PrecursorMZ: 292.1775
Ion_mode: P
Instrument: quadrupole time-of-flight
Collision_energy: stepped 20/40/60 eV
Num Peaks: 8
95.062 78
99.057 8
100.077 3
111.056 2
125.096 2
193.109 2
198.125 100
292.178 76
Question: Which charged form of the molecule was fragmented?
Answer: [M+H]+
Question: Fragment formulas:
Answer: 198.125 C9H16N3O2+, 100.077 C5H10NO+, 99.057 C4H7N2O+, 95.062 C5H7N2+
Question: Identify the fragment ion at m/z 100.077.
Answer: C5H10NO+
Question: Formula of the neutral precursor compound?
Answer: C14H21N5O2
Question: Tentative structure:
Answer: c1nn(C)cc1OC1COCC1N(C)Cc1n[nH]cc1C
